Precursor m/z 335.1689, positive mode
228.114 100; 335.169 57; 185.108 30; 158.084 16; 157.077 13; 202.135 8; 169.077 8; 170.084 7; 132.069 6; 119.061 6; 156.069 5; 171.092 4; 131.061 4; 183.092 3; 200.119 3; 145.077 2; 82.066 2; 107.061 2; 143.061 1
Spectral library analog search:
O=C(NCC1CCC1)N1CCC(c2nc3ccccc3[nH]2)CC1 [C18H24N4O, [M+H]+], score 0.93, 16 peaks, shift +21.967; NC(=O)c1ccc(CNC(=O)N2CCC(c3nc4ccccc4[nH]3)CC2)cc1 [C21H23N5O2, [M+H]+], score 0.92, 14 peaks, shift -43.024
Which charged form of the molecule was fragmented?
[M+H]+
What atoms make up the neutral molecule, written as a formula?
C17H20F2N4O
Tentative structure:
FC1(F)CC(NC(=O)N2CCC(c3nc4ccccc4[nH]3)CC2)C1
Instrument:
Bruker timsTOF Pro 2
CE:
20/40/60 eV combined
Collision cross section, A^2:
177.3
